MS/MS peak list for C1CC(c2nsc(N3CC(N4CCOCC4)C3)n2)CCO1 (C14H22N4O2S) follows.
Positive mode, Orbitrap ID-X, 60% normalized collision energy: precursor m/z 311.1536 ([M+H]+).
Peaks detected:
# intense (over 30%)
100.0754 [C5H10NO+],68.0492 [C4H6N+],70.0648 [C4H8N+]
# moderate (5 to 30%)
67.0539 [C5H7+],56.0492 [C3H6N+],112.0753 [C6H10NO+],95.0488 [C6H7O+],94.0648 [C6H8N+],82.0648 [C5H8N+],85.0645 [C5H9O+],72.0804 [C4H10N+],42.0337 [C2H4N+],180.0587 [C8H10N3S+],44.0493 [C2H6N+],69.0331 [C4H5O+],171.0584 [C7H11N2OS+]
